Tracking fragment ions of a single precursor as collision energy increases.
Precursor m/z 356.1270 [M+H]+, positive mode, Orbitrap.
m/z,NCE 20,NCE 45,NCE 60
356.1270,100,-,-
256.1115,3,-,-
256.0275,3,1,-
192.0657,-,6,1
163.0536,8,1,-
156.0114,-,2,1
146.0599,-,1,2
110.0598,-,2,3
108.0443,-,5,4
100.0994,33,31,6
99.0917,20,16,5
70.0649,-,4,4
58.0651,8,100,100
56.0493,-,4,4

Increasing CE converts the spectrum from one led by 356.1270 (C15H22N3O5S+) to one led by 58.0651 (C3H8N+).
Question: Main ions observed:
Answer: 100.0994 C5H12N2+; 99.0917 C5H11N2+; 58.0651 C3H8N+
Question: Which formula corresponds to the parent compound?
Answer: C15H21N3O5S
Question: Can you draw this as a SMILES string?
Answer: CN1CCN(S(=O)(=O)c2ccc(NC(=O)CCC(=O)O)cc2)CC1
Question: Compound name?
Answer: 4-{4-[(4-methyl-1-piperazinyl)sulfonyl]anilino}-4-oxobutanoic acid
